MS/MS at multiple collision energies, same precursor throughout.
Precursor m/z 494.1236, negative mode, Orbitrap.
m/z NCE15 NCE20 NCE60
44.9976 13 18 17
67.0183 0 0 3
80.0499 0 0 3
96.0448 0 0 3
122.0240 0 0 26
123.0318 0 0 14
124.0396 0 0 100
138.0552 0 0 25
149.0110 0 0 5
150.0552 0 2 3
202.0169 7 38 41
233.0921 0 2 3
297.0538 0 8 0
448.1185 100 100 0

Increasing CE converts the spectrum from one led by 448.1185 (C20H22N3O7S-) to one led by 124.0396 (C6H6NO2-).
Ionized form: [M+HCOO]-
Which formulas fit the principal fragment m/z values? 448.1185 C20H22N3O7S-; 202.0169 C7H8NO4S-; 138.0552 C7H8NO2-; 124.0396 C6H6NO2-; 123.0318 C6H5NO2-; 122.0240 C6H4NO2-; 44.9976 CHO2-
Provide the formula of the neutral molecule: C20H23N3O7S
What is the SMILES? COC(=O)c1cc(S(=O)(=O)N2CCCC2C(=O)Nc2ccc3c(c2)OCCO3)cn1C
